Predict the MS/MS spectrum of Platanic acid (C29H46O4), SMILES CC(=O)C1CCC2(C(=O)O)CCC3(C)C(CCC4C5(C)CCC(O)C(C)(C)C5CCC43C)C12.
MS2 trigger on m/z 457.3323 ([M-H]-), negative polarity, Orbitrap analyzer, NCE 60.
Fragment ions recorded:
strong (>30%): 57.0342 69.0342 413.3406 457.3307
